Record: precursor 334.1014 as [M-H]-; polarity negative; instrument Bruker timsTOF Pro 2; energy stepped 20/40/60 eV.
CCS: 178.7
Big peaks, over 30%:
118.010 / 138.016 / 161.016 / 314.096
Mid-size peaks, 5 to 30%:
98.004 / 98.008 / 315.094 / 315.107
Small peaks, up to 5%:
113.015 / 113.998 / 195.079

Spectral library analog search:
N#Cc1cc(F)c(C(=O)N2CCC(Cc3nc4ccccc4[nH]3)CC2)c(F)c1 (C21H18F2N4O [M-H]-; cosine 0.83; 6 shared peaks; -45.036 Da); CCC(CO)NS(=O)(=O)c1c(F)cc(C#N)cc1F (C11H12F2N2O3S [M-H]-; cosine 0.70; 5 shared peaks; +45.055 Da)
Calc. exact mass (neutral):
335.1081
Composition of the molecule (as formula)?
C16H15F2N3O3
What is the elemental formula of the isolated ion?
C16H14F2N3O3-
Top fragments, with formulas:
314.096 C16H13FN3O3-; 138.016 C7H2F2N-; 118.010 C7HFN-
Neutral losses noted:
FH (hydrogen fluoride) to 314.096
Identify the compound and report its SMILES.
C(#N)c1cc(F)c(C(=O)N2CC3COCCC3(C(N)=O)C2)c(F)c1
Chemical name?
(3aR,7aR)-2-(4-cyano-2,6-difluorobenzoyl)-octahydropyrano[3,4-c]pyrrole-7a-carboxamide
